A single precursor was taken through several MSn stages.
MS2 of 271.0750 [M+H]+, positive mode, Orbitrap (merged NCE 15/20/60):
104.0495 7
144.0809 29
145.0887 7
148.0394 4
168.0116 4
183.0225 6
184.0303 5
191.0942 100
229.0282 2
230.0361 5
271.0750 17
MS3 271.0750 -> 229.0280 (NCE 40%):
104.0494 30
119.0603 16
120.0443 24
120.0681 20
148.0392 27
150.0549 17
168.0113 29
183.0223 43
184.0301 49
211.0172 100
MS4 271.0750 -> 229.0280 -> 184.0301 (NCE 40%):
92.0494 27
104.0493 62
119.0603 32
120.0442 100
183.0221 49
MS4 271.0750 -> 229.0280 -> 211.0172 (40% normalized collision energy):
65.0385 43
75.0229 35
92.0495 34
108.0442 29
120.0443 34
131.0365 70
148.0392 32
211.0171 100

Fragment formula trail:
C11H15N2O4S+ -(C3H6)-> C8H9N2O4S+ -(CHO2)-> C7H8N2O2S+
C11H15N2O4S+ -(C3H6)-> C8H9N2O4S+ -(H2O)-> C8H7N2O3S+
formula	C11H14N2O4S
smiles	C=CCN(C)c1ccc(S(N)(=O)=O)cc1C(=O)O
